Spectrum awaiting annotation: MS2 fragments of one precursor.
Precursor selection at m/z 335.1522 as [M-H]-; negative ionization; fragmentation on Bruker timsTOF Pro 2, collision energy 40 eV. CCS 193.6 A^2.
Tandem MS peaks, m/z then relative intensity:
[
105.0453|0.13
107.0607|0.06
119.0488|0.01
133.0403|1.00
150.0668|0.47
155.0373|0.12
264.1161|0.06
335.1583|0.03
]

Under [M-H]-, neutral M equals 335.1522 + 1.0073 = 336.1595 Da.
Accurate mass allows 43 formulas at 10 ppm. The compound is C19H20N4O2 (+2.5 ppm, 12 rings plus double bonds).
Observed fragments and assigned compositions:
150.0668 C7H8N3O-, loss of C12H11NO
133.0403 C7H5N2O-, loss of C12H14N2O
107.0607 C6H7N2-, loss of C13H12N2O2
105.0453 C6H5N2-, loss of C13H14N2O2
It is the C19H20N4O2 compound drawn as CCn1cc(CC(=O)Nc2ccc(NC(N)=O)cc2)c2ccccc21.
